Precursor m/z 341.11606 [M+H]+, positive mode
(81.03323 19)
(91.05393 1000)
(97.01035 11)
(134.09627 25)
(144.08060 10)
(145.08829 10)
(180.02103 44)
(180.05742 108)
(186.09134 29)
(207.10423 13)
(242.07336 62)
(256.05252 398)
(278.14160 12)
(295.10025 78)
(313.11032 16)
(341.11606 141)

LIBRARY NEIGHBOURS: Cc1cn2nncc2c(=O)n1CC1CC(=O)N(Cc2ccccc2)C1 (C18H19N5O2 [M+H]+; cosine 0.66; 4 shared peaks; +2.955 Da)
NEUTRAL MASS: 340.1091
CANDIDATE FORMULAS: C18H16F4O2 (+0.4 ppm), C18H17ClN4O (-0.9 ppm), C16H13FN6O2 (+1.1 ppm), C10H20F4N2O4S (+2.3 ppm), C16H21O6P (+3.6 ppm); 40 CHNOPSFCl formulas within 5 ppm
FORMULA: C18H17ClN4O
FRAGMENTS: 91.05393 C7H7+
SMILES: c1cccc(-n2cc(C(=O)N(CC)Cc3ccccc3)nn2)c1Cl
INSTRUMENT: Orbitrap ID-X
COLLISION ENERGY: 20% (normalized)
